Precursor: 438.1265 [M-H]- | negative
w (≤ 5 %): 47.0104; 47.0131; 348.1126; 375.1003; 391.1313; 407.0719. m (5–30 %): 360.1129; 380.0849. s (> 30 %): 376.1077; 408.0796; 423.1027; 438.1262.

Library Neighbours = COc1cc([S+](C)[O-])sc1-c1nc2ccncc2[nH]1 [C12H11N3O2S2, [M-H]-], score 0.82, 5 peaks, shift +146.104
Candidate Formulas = C13H26ClN9O2S2 (-0.4 ppm), C12H30ClN5O6S2 (+2.7 ppm), C22H22F4NO2P (+3.1 ppm), C26H21N3O2S (-3.8 ppm), C21H18F5N3O2 (+4.2 ppm); 119 CHNOPSFCl formulas within 5 ppm
Formula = C26H21N3O2S
Fragments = 423.1027 C25H17N3O2S-, 408.0796 C24H14N3O2S-, 380.0849 C23H14N3OS-, 360.1129 C24H14N3O-
Class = Imidazoles
Smiles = COc1ccc2cc(-c3nc(-c4ccc([S+](C)[O-])cc4)[nH]c3-c3ccncc3)ccc2c1
Instrument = Orbitrap ID-X
Collision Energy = merged NCE 20/30/60
